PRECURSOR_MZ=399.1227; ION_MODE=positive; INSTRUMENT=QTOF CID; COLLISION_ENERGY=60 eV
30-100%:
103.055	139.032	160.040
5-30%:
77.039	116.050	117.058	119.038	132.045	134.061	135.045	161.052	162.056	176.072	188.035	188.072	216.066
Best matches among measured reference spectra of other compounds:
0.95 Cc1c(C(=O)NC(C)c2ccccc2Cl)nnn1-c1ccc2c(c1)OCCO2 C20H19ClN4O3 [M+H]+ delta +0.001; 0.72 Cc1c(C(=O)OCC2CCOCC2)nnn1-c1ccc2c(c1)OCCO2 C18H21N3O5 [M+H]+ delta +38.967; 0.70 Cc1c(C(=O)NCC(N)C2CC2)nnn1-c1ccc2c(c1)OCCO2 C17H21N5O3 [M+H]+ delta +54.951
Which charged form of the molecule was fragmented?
[M+H]+
Neutral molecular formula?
C20H19ClN4O3
Can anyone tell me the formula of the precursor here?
C20H20ClN4O3+
Structure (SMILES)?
Cc1c(C(=O)NC(C)c2cccc(Cl)c2)nnn1-c1ccc2c(c1)OCCO2
